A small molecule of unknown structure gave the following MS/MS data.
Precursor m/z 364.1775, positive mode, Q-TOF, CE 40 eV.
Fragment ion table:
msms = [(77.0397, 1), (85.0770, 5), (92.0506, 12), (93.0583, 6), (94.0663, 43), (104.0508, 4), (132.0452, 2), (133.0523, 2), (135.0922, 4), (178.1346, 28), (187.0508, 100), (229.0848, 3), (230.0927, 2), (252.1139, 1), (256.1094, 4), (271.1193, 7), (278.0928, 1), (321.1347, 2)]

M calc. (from [M+H]+): 364.1775 - 1.0073 = 363.1702 Da
Accurate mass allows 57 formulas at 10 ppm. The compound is C20H21N5O2 (+1.9 ppm, 13 rings plus double bonds).
Here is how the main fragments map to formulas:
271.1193 C14H15N4O2+, loss of C6H7N
187.0508 C10H7N2O2+, loss of C10H15N3
178.1346 C10H16N3+, loss of C10H6N2O2
94.0663 C6H8N+, loss of C14H14N4O2
92.0506 C6H6N+, loss of C14H16N4O2
Which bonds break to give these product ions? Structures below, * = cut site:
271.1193 *N1CCN(C(=O)c2nn(-c3ccccc3)cc2O)CC1
187.0508 *C(=O)c1nn(-c2ccccc2)cc1O
178.1346 *N1CCN(Cc2cccnc2)CC1
94.0663 *Cc1cccnc1
Best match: O=C(c1nn(-c2ccccc2)cc1O)N1CCN(Cc2cccnc2)CC1 [C20H21N5O2]
